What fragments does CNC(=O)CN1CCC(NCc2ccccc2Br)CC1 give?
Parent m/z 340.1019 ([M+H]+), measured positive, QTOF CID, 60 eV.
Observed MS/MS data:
96.081|100 (C6H10N+)
168.965|38 (C7H6Br+)
84.081|25 (C5H10N+)
90.047|11 (C7H6+)
124.076|7 (C7H10NO+)
101.071|6 (C4H9N2O+)
89.039|4 (C7H5+)
94.066|4 (C6H8N+)
